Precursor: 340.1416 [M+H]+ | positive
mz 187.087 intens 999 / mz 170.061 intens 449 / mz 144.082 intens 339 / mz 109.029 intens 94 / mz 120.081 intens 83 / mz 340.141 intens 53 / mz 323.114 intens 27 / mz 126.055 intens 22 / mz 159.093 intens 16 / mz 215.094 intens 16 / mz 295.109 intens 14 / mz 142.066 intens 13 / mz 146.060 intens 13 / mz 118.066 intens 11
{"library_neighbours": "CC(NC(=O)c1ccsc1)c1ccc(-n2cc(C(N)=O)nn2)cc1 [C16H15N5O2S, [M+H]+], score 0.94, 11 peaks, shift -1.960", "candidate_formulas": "C17H17N5O3 (+3.5 ppm), C16H21NO7 (+7.4 ppm), C14H18F5N3O (-7.9 ppm); 48 CHNOPSFCl formulas within 10 ppm", "formula": "C17H17N5O3", "rdbe": "12", "smiles": "Cc1occc1C(=O)NC(C)c1ccc(-n2cc(C(N)=O)nn2)cc1", "instrument": "Bruker timsTOF Pro 2", "collision_energy": "20 eV", "ccs": "193.0"}
